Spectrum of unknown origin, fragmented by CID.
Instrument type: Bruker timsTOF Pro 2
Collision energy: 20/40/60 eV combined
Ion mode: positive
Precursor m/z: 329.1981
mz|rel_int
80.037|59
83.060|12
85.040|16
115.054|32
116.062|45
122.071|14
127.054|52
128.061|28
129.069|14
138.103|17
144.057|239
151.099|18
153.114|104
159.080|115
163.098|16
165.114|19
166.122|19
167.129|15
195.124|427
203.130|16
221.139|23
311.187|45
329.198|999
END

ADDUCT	[M+H]+
NEUTRAL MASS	328.1899
FRAGMENTS	311.187 C18H23N4O+; 195.124 C9H15N4O+; 159.080 C11H11O+; 153.114 C7H13N4+; 144.057 C8H6N3+; 127.054 C10H7+; 116.062 C9H8+; 115.054 C9H7+
FORMULA	C18H24N4O2
RDBE	9
GROUPS	alcohol; methoxy; aniline nitrogen; benzene ring; pyrrolidine
SMILES	CCc1nnc(N2CC(O)CC2c2cccc(OC)c2)nc1CC
NAME	1-(5,6-diethyl-1,2,4-triazin-3-yl)-5-(3-methoxyphenyl)pyrrolidin-3-ol
